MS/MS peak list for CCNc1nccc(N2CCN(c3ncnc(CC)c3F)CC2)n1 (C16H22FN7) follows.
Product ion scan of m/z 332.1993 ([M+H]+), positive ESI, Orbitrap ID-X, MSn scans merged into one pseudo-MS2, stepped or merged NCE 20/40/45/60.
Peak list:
44.0495  67 "C2H6N+";
51.0229  42 "C4H3+";
69.0446  52;
71.0291  67;
94.0398  58 "C4H4N3+";
125.0508  79 "C6H6FN2+";
126.0587  41 "C6H7FN2+";
137.0820  269 "C6H9N4+";
141.0821  53;
153.0696  128;
165.1134  402 "C8H13N4+";
168.0931  711 "C8H11FN3+";
179.0852  105;
191.1290  220 "C10H15N4+";
194.1088  692 "C10H13FN3+";
332.1989  999 "C16H23FN7+"
